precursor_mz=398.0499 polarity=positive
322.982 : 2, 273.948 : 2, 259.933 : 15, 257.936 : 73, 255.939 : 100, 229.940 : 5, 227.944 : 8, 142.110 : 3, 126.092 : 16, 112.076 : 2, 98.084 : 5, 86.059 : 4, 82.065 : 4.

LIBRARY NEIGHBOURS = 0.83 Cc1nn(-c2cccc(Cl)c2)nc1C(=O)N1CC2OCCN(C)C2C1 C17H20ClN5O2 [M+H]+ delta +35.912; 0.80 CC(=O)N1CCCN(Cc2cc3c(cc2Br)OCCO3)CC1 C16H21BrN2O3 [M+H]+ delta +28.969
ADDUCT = [M+H]+
FORMULA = C17H17Cl2N3O2S
GROUPS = amide, tertiary amine, benzene ring, morpholine, pyrrolidine, thiazole, aryl chloride
SMILES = CN1CCOC2CN(C(=O)c3csc(-c4ccc(Cl)c(Cl)c4)n3)CC21
NAME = 4-[(4aS,7aR)-4-methyl-octahydropyrrolo[3,4-b][1,4]oxazine-6-carbonyl]-2-(3,4-dichlorophenyl)-1,3-thiazole
INSTRUMENT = Bruker timsTOF Pro 2
COLLISION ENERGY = 40 eV
CCS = 188.0
